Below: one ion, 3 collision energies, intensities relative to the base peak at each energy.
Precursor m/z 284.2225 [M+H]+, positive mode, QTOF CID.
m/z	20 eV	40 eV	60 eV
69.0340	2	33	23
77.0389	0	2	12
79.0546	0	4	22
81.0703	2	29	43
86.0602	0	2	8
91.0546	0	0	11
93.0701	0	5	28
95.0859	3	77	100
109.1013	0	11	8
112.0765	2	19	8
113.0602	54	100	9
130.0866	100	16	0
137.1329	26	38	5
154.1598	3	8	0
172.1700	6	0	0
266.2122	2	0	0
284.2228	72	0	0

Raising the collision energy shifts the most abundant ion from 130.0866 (C6H12NO2+) to 95.0859 (C7H11+).
Candidate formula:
C16H29NO3
Exam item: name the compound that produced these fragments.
N-[1-(hydroxymethyl)-3,3,5-trimethylcyclohexyl]-2-methyloxolane-3-carboxamide
Write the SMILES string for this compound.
C1(C)(C)CC(C)CC(CO)(NC(=O)C2CCOC2C)C1
